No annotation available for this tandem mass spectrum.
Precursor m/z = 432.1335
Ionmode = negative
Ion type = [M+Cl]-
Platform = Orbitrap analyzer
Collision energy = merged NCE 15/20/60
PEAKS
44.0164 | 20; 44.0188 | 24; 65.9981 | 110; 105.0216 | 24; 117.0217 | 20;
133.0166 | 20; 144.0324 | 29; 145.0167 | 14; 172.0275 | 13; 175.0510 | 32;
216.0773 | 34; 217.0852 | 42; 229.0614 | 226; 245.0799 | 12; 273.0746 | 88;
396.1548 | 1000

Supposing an [M+Cl]- ion, M works out to 432.1335 - 34.9694 = 397.1641 Da.
A 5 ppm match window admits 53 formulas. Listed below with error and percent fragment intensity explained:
C21H23N3O5 +0.8 ppm, 97%
C19H25F2N3O2S +1.4 ppm, 92%
C15H24N7O4P +3.4 ppm, 92%
Fragments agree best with C21H23N3O5, which has 12 rings plus double bonds and a +0.8 ppm error.
Diagnostic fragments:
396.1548 C21H22N3O5-, loss of hydrogen chloride (ClH)
229.0614 C12H9N2O3-, loss of C9H14ClNO2
217.0852 C11H11N3O2-, loss of C10H12ClO3
216.0773 C11H10N3O2-, loss of C10H13ClO3
175.0510 C9H7N2O2-, loss of C12H16ClNO3
65.9981 C3NO-, loss of C18H23ClN2O4
Thus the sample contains Navarixin (C21H23N3O5), drawn as CCC(Nc1c(Nc2cccc(C(=O)N(C)C)c2O)c(=O)c1=O)c1ccc(C)o1.
